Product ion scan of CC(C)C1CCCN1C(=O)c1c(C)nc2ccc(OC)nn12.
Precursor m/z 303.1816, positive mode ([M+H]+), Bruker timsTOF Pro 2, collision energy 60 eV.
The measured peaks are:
Mass & RA & ion \\
81.0452 & 0.53 &  \\
82.0295 & 0.29 & C4H4NO+ \\
83.0242 & 0.14 &  \\
84.0813 & 0.21 & C5H10N+ \\
98.0972 & 0.14 & C6H12N+ \\
105.0455 & 0.20 &  \\
107.0609 & 0.41 &  \\
109.0404 & 0.72 &  \\
121.0401 & 0.16 &  \\
121.0642 & 0.30 & C8H9O+ \\
134.0719 & 0.18 & C7H8N3+ \\
135.0560 & 0.20 &  \\
146.0720 & 0.16 & C8H8N3+ \\
148.0514 & 0.31 & C7H6N3O+ \\
160.0517 & 0.17 & C8H6N3O+ \\
162.0673 & 1.00 & C8H8N3O+ \\
163.0749 & 0.93 &  \\
164.0823 & 0.33 & C8H10N3O+ \\
190.0616 & 0.13 & C9H8N3O2+ \\
190.0982 & 0.17 &  \\
CCS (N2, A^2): 170.7
